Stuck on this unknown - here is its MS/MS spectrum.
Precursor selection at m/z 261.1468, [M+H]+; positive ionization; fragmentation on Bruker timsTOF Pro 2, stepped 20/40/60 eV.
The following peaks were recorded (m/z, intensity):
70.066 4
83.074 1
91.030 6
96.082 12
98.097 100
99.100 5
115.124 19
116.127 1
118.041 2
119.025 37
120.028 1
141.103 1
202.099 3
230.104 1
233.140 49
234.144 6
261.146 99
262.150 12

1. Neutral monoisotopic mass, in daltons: 260.1386
2. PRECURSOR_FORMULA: C12H17N6O+
3. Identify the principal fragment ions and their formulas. 115.124 C6H15N2+; 98.097 C6H12N+; 96.082 C6H10N+; 70.066 C4H8N+
4. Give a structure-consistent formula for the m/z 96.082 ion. C6H10N+
5. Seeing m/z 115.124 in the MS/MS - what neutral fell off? C6H2N4O
6. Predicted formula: C12H16N6O
7. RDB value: 8
8. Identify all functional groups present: amide; tertiary amine; pyridine; piperidine
9. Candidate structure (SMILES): CN1CCC(NC(=O)c2ccc3[nH]nnc3n2)CC1
